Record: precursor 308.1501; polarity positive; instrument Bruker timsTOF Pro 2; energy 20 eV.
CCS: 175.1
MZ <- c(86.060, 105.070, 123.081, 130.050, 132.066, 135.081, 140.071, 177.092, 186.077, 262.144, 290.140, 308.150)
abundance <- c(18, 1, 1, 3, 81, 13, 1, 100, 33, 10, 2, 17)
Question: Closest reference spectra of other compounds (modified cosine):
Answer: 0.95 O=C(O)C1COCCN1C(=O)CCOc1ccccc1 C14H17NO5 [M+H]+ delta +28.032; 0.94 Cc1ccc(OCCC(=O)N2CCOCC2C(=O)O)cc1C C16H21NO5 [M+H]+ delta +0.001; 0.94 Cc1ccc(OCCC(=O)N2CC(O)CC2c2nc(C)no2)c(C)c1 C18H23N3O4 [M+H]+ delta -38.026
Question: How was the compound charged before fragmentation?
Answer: [M+H]+
Question: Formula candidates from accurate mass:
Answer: C13H22FNO6 (-1.0 ppm), C16H21NO5 (+2.8 ppm), C9H21F4N5S (-8.3 ppm); 23 CHNOPSFCl formulas within 10 ppm
Question: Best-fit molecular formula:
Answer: C16H21NO5
Question: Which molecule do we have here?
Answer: 4-[3-(2,3-dimethylphenoxy)propanoyl]morpholine-3-carboxylic acid
Question: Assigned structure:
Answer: Cc1cccc(OCCC(=O)N2CCOCC2C(=O)O)c1C
